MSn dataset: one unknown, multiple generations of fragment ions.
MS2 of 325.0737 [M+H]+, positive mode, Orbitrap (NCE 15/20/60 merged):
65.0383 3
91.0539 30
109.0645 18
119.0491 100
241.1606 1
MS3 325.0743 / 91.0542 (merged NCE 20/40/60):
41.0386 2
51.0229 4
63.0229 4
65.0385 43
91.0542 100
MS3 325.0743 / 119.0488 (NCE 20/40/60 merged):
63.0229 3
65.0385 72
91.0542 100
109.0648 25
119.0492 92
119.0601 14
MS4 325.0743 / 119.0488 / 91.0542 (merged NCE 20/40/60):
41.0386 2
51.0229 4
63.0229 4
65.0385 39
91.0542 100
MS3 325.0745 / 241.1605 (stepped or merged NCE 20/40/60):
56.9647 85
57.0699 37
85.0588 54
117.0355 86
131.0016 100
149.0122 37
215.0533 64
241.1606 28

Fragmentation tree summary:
C18H14ClN2O2+, minus C11H7ClN2O2 gives C7H7+
C18H14ClN2O2+, minus C10H7ClN2O gives C8H7O+, minus CO gives C7H7+
What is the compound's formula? C18H13ClN2O2. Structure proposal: Cc1ccc(C(=O)Oc2cc(Cl)nnc2-c2ccccc2)cc1.
